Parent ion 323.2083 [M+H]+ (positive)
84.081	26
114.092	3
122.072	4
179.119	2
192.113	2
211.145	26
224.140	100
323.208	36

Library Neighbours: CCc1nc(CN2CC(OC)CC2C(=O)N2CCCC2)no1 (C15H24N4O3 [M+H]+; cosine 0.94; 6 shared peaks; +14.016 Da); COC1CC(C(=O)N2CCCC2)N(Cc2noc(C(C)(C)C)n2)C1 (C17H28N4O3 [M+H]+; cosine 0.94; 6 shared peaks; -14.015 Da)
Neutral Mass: 322.2005
Formula: C16H26N4O3
Fragments: 224.140 C11H18N3O2+; 211.145 C11H19N2O2+; 84.081 C5H10N+
Smiles: CCCc1nc(CN2CC(OC)CC2C(=O)N2CCCC2)no1
Instrument: Bruker timsTOF Pro 2
Collision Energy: 20 eV
Ccs: 177.5
